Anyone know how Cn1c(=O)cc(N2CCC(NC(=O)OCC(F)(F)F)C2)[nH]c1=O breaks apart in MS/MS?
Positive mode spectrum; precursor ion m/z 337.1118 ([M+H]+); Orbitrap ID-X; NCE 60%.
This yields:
Intense, over 30%: 70.0649, 137.0708, 138.0660, 237.0982
Moderate, 5 to 30%: 68.0129, 68.0493, 81.0445, 95.0602, 96.0442, 139.0500, 180.0767, 194.0923
